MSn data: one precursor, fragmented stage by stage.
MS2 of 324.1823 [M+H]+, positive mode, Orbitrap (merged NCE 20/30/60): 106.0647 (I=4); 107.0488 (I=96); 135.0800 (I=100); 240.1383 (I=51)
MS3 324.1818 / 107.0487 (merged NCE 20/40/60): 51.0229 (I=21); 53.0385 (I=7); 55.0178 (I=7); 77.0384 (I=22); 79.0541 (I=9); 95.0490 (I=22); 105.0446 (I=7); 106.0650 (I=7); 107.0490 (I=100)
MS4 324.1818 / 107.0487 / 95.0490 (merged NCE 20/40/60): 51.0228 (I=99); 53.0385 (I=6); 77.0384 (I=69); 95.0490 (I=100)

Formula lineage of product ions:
C18H22N5O+, minus C11H15N5 gives C7H7O+, minus C gives C6H7O+
formula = C18H21N5O
smiles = C(Nc1ccc(CNc2ncn[nH]2)cc1)c1ccc(OCC)cc1
name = N-{4-[(4-ethoxybenzyl)amino]benzyl}-1H-1,2,4-triazol-5-amine
